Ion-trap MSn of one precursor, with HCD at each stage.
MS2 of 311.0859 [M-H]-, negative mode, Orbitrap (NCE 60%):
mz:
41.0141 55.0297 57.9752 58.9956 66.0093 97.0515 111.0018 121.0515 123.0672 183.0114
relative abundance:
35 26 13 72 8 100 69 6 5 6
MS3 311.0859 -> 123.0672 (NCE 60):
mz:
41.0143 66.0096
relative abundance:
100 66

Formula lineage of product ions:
C10H15N8S2- -(C5H8N4S2)-> C5H7N4-
Question: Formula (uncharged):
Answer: C10H16N8S2
Question: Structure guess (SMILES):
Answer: CN=C(NC#N)NCCSCc1csc(N=C(N)N)n1
Question: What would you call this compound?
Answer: Tiotidine
